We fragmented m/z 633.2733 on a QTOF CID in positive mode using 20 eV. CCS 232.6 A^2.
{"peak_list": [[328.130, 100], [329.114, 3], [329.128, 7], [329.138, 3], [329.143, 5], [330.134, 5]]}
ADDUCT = [2M+Na]+
FORMULA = C12H23N3O4S
FRAGMENTS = 328.130 C12H23N3NaO4S+
